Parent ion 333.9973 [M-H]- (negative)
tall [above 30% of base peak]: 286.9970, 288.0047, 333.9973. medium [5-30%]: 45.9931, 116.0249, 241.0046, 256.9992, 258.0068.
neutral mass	335.0057
candidate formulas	C11H10ClNO9 (+0.5 ppm), C11H9ClF2N3O3P (+2.3 ppm), C12H6ClN5O5 (-3.5 ppm); 45 CHNOPSFCl formulas within 5 ppm
formula	C12H6ClN5O5
precursor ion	C12H5ClN5O5-
fragments	288.0047 C12H5ClN4O3-; 286.9970 C12H4ClN4O3-; 258.0068 C12H5ClN3O2-; 256.9992 C12H4ClN3O2-; 241.0046 C12H4ClN3O-; 116.0249 C6H2N3-; 45.9931 NO2-
neutral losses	NO2 (a nitro radical) to 288.0047
name	HIF-2alpha-IN-3
smiles	O=[N+]([O-])c1cc(Nc2ccc3nonc3c2[N+](=O)[O-])ccc1Cl
instrument	Orbitrap ID-X
collision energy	NCE 20
